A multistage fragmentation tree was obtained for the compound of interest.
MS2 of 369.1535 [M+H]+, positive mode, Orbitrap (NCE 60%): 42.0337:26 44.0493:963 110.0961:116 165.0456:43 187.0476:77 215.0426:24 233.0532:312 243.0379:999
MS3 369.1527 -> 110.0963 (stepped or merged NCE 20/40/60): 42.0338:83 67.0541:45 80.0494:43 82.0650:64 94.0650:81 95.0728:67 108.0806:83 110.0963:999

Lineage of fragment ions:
C17H20F3N4O2+ -(C10H8F3N3O2)-> C7H12N+
FORMULA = C17H19F3N4O2
SMILES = CN1CC=C(CNC(=O)c2ccc3c(c2)[nH]c(=O)n3CC(F)(F)F)CC1
